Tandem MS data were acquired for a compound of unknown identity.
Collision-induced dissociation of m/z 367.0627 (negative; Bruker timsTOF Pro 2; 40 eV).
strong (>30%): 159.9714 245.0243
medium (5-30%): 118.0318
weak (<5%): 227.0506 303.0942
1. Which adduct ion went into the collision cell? [M-H]-
2. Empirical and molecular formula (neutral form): C17H18Cl2N2O3
3. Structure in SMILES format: CCN(CC(=O)Nc1c(Cl)cccc1Cl)C(=O)CCc1ccco1
